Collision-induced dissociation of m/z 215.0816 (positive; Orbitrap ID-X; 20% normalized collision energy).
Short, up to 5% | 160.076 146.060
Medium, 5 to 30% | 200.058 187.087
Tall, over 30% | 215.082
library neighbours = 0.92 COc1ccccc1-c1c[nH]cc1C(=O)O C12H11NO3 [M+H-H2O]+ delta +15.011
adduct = [M+H-H2O]+
candidate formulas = C12H12N2O3 (+0.4 ppm), C10H14F2N2S (+1.3 ppm), C7H13ClN6O (+4.1 ppm), C6H13N6O2P (+4.9 ppm); 8 CHNOPSFCl formulas within 5 ppm
formula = C12H12N2O3
precursor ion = C12H11N2O2+
fragments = 200.058 C11H8N2O2+; 187.087 C11H11N2O+
smiles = COc1ccccc1-c1nn(C)cc1C(=O)O
